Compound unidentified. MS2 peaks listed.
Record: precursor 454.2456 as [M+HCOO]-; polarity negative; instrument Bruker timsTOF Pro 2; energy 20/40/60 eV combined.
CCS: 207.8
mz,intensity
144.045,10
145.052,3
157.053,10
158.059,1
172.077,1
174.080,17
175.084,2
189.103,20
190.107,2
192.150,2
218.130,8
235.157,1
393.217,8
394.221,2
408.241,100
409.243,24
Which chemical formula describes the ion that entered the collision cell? C24H32N5O4-
Which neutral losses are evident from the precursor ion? CH2O2 (formic acid from the adduct) to 408.241
Deduce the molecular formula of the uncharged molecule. C23H31N5O2
RDBE: 11
Annotated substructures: methoxy, urea, benzene ring, indole, pyrazole
SMILES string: COc1ccc2[nH]cc(CCNC(=O)N3CCCCCC3c3c(C)n[nH]c3C)c2c1
